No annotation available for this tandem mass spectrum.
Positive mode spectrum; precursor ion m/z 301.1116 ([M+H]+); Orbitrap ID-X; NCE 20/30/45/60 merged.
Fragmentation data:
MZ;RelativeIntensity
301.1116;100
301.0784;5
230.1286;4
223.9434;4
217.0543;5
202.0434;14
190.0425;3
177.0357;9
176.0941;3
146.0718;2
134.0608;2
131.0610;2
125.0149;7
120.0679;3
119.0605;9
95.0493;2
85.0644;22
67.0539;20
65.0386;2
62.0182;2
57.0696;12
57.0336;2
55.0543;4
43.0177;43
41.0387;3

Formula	C15H16N4OS
Smiles	N#CCSc1nc(NCC2CCCO2)c2ccccc2n1
Name	2-[4-(oxolan-2-ylmethylamino)quinazolin-2-yl]sulfanylacetonitrile
